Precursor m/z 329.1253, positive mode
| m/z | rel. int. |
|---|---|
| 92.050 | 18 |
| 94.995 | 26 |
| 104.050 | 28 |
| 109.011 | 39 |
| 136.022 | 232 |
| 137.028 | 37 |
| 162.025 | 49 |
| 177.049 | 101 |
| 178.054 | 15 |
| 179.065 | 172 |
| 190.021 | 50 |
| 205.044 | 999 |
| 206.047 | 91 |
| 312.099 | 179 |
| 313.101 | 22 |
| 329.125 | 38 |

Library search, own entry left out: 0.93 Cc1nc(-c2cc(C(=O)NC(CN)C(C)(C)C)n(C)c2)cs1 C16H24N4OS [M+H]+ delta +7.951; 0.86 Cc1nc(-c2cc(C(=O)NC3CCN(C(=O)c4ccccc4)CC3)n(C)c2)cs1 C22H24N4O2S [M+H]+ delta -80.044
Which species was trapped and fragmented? [M+H]+
Possible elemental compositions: C16H22ClFN2S (+1.2 ppm), C14H18F2N4OS (+3.3 ppm), C14H13FN8O (-4.9 ppm), C16H19ClF2N2O (+8.0 ppm), C11H14F2N8O2 (-8.4 ppm); 58 CHNOPSFCl formulas within 10 ppm
Molecular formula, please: C14H18F2N4OS
Neutral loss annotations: H3N (ammonia) to 312.099
Can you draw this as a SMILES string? Cc1nc(-c2cc(C(=O)NC(CCN)C(F)F)n(C)c2)cs1
Instrument: Bruker timsTOF Pro 2
Energy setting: 20/40/60 eV combined
CCS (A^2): 185.2
